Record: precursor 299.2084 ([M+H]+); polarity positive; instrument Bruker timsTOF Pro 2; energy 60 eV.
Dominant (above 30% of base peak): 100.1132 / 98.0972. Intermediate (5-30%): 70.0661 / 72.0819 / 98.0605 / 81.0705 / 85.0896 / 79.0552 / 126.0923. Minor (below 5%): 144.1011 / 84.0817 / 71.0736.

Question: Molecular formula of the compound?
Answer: C14H26N4O3
Question: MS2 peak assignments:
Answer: 100.1132 C6H14N+, 98.0972 C6H12N+, 70.0661 C4H8N+
Question: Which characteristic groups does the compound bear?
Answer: alcohol; urea
Question: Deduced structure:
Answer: c1(C(C)(C)C)nc(CNC(=O)N(CC)CC(C)(C)O)no1
